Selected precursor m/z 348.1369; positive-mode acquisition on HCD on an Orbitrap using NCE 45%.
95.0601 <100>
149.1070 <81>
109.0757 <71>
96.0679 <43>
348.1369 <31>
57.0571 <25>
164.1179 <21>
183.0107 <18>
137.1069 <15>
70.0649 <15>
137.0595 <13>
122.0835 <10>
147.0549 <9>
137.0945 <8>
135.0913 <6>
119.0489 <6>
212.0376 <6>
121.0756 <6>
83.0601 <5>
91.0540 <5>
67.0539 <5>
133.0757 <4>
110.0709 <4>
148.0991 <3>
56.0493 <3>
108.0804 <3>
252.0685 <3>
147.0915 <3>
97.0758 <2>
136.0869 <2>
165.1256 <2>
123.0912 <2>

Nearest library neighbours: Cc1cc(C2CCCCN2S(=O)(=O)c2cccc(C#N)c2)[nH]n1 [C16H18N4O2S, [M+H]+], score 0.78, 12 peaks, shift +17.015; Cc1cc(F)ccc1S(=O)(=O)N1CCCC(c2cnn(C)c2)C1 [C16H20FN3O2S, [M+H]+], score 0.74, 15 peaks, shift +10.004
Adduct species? [M+H]+
MONOISOTOPIC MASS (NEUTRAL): 347.1304
Possible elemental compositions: C10H15F6N7 (+0.9 ppm), C12H21F4N3O2S (+1.6 ppm), C17H21N3O3S (-2.1 ppm), C15H20F3N3OS (+4.9 ppm); 39 CHNOPSFCl formulas within 5 ppm
Predicted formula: C17H21N3O3S
Anyone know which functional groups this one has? ketone, sulfonamide, benzene ring, piperidine, pyrazole
Compound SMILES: CC(=O)c1cccc(S(=O)(=O)N2CCCC(c3ccn(C)n3)C2)c1
